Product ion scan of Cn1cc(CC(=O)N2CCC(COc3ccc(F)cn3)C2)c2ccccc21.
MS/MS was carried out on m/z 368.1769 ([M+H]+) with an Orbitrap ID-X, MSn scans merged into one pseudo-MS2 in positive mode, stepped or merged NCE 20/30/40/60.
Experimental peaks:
55.0541 -- 15 "C4H7+"
56.0494 -- 12 "C3H6N+"
77.0385 -- 22 "C6H5+"
84.0806 -- 31 "C5H10N+"
91.0541 -- 4
95.0490 -- 12 "C6H7O+"
102.0463 -- 5
103.0541 -- 10
105.0446 -- 5
115.0541 -- 6 "C9H7+"
128.0494 -- 7 "C9H6N+"
143.0728 -- 13 "C10H9N+"
144.0806 -- 100 "C10H10N+"
172.0757 -- 18 "C11H10NO+"
197.1085 -- 39 "C10H14FN2O+"
368.1764 -- 42 "C21H23FN3O2+"
